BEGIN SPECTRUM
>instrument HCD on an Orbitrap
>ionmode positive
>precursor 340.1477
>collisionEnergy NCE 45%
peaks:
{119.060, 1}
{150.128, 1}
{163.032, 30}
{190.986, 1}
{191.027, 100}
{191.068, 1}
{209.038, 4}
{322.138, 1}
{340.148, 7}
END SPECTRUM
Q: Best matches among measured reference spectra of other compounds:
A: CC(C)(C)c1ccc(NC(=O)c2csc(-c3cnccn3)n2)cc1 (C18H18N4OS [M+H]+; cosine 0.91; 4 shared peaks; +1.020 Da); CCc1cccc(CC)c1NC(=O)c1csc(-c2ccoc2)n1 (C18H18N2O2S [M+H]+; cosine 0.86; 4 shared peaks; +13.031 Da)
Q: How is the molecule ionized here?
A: [M+H]+
Q: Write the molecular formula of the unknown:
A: C19H21N3OS
Q: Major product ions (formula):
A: 191.027 C9H7N2OS+, 163.032 C8H7N2S+
Q: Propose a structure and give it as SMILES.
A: Cc1ccc2c(N)c(C(=O)Nc3ccc(C(C)(C)C)cc3)sc2n1
